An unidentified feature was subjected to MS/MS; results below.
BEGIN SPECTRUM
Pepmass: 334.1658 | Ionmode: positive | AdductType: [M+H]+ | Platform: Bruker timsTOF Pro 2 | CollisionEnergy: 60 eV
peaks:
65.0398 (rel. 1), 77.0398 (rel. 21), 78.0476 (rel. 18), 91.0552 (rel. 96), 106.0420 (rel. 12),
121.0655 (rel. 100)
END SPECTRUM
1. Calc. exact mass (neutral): 333.1576
2. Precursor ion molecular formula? C18H24NO5+
3. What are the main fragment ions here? 121.0655 C8H9O+; 106.0420 C7H6O+; 91.0552 C7H7+; 78.0476 C6H6+; 77.0398 C6H5+
4. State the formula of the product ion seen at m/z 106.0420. C7H6O+
5. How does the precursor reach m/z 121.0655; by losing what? C10H15NO4
6. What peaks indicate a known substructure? 91.0552 = benzyl/tropylium; 77.0398 = phenyl
7. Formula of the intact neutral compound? C18H23NO5
8. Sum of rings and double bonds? 8
9. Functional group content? carboxylic acid; amide; methoxy; benzene ring
10. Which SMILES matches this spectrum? COc1cccc(CN(CC2CCCO2)C(=O)C2CC2C(=O)O)c1
11. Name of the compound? 2-{[(3-methoxyphenyl)methyl][(oxolan-2-yl)methyl]carbamoyl}cyclopropane-1-carboxylic acid
